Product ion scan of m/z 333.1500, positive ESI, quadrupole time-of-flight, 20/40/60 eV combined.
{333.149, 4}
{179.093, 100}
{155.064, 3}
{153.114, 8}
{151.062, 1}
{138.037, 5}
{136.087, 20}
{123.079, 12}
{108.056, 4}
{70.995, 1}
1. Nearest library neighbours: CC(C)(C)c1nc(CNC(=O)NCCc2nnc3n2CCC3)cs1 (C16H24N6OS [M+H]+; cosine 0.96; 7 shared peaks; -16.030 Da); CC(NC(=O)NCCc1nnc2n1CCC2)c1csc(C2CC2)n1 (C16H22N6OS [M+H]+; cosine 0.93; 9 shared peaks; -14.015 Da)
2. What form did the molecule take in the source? [M+H]+
3. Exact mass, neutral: 332.1419
4. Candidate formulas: C15H26ClN2O2P (+2.1 ppm), C15H20N6OS (+2.4 ppm), C17H21ClN4O (+7.0 ppm); 54 CHNOPSFCl formulas within 10 ppm
5. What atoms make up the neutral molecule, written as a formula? C15H20N6OS
6. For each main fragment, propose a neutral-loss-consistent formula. 179.093 C8H11N4O+; 155.064 C7H11N2S+; 153.114 C7H13N4+; 138.037 C7H8NS+; 136.087 C7H10N3+; 108.056 C5H6N3+
7. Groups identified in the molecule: urea; thiazole
8. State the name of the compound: 1-[(2-cyclopropyl-1,3-thiazol-4-yl)methyl]-3-(2-{5H,6H,7H-pyrrolo[2,1-c][1,2,4]triazol-3-yl}ethyl)urea
9. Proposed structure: O=C(NCCc1nnc2n1CCC2)NCc1csc(C2CC2)n1
